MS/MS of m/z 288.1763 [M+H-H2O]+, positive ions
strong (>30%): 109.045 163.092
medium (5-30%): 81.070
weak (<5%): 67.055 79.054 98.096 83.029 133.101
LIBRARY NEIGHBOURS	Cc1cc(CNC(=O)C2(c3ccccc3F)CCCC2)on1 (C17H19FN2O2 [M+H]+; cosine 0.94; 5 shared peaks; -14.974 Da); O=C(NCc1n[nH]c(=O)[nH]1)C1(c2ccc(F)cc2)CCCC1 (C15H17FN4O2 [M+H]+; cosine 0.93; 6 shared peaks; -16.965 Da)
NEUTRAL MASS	305.1791
CANDIDATE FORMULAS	C18H24FNO2 (+1.6 ppm), C15H25F2NO3 (-2.2 ppm), C21H23NO (+5.3 ppm), C13H24F5NO (+5.8 ppm); 13 CHNOPSFCl formulas within 10 ppm
FORMULA	C18H24FNO2
SMILES	O=C(NCC1CCCC1O)C1(c2cccc(F)c2)CCCC1
INSTRUMENT	Bruker timsTOF Pro 2
COLLISION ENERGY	40 eV
CCS	167.6
